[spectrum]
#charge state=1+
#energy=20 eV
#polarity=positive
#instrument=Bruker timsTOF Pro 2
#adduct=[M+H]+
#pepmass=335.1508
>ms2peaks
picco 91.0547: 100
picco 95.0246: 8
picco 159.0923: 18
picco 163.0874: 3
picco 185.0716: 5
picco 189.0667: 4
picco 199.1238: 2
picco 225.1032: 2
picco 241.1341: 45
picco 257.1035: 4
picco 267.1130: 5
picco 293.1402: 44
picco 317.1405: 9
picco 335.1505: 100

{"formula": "C19H18N4O2", "smiles": "CC(=O)Nc1cccc(NC(=O)c2cnn(Cc3ccccc3)c2)c1"}
